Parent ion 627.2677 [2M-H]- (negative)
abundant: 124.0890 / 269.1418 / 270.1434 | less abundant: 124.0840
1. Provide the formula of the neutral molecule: C16H18N4O3
2. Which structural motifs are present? carboxylic acid; amide; benzene ring
3. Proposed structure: CC(C)(C)n1cnc(C(=O)N2CC(C(=O)O)c3ccccc32)n1
4. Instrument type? Bruker timsTOF Pro 2
5. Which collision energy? 60 eV
6. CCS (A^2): 244.9
